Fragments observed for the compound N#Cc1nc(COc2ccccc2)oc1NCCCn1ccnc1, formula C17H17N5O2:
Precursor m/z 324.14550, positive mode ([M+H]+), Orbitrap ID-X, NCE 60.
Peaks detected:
[163.07399, 12] = C8H9N3O+;
[162.06616, 13] = C8H8N3O+;
[152.08178, 4] = C7H10N3O+;
[136.08676, 4] = C7H10N3+;
[135.07891, 4] = C7H9N3+;
[135.04252, 5] = C6H5N3O+;
[134.03471, 9] = C6H4N3O+;
[110.08359, 6] = C6H10N2+;
[109.07574, 34] = C6H9N2+;
[96.06791, 16] = C5H8N2+;
[95.06005, 4] = C5H7N2+;
[82.05221, 100] = C4H6N2+;
[81.04440, 9] = C4H5N2+;
[69.04442, 15] = C3H5N2+;
[68.03660, 19] = C3H4N2+;
[54.03363, 14] = C3H4N+
